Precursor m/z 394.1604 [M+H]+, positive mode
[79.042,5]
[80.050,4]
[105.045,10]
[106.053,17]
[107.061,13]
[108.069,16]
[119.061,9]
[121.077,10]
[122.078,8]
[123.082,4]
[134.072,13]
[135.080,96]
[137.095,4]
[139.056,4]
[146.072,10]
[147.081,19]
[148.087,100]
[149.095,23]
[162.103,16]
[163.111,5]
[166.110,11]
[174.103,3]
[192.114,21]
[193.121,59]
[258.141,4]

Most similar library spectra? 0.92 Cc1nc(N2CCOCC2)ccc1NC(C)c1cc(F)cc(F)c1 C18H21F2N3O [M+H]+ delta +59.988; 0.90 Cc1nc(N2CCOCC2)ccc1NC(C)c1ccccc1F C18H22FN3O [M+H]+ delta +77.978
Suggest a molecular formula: C19H24FN3O3S
Fragment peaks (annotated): 166.110 C9H14N2O+, 162.103 C9H12N3+, 148.087 C8H10N3+, 146.072 C8H8N3+, 134.072 C7H8N3+
Annotated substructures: sulfone; benzene ring; pyridine; morpholine; aryl fluoride
Compound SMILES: Cc1nc(N2CCOCC2)ccc1NC(C)c1ccc(S(C)(=O)=O)c(F)c1
Instrument: Bruker timsTOF Pro 2
CE: 60 eV
Collision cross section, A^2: 189.3
